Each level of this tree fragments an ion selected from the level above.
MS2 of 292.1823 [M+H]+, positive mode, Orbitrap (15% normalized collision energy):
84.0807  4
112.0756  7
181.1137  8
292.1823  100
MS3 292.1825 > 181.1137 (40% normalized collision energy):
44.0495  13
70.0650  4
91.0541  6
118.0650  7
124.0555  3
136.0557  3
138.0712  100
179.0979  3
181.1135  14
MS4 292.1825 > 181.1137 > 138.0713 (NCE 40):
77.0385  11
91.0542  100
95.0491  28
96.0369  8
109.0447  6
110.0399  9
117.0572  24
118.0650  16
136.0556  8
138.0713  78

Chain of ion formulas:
C16H23FN3O+ -(C6H9NO)-> C10H14FN2+ -(C2H5N)-> C8H9FN+
Question: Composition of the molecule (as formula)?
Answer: C16H22FN3O
Question: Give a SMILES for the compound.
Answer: CC1(C(=O)N2CCN(c3ccccc3F)CC2)CCNC1
